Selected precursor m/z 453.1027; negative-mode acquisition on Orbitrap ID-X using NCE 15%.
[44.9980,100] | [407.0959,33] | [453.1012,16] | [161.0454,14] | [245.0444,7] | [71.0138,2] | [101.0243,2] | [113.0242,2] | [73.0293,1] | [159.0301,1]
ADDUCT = [M+HCOO]-
NEUTRAL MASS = 408.1056
CANDIDATE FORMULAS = C19H20O10 (-2.8 ppm), C9H14F6N10S (+4.2 ppm), C14H17FN10S2 (-4.4 ppm), C20H24O5S2 (-4.9 ppm); 111 CHNOPSFCl formulas within 5 ppm
FORMULA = C19H20O10
RDBE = 10
NP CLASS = Polyketides > Chromanes
SMILES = COc1c2ccoc2cc2oc(COC3OC(CO)C(O)C(O)C3O)cc(=O)c12
NAME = Khelloside
MAIN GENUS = Ammi
